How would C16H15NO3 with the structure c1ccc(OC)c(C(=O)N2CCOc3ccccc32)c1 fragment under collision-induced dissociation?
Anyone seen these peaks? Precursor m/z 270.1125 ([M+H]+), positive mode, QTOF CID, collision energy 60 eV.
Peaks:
77.0390/100 | 79.0549/6 | 92.0259/69 | 105.0339/5 | 120.0213/7 | 135.0443/44
